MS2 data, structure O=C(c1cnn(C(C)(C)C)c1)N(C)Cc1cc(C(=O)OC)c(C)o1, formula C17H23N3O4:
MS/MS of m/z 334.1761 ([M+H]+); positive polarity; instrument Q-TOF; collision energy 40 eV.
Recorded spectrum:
over 30%: 95.0243 / 121.0290 / 153.0553
5 to 30%: 93.0340 / 126.0671 / 151.0871
up to 5%: 182.1296
Collision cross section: 186.9
